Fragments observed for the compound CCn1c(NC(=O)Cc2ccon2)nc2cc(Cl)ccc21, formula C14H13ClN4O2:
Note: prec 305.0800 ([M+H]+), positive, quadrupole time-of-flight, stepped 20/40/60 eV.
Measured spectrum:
tall: 196.0648 [C9H11ClN3+]; 305.0814 [C14H14ClN4O2+]; 222.0439 [C10H9ClN3O+]; 194.0126 [C8H5ClN3O+] | medium: 168.0331 [C7H7ClN3+]; 133.0645; 167.0257; 159.0438
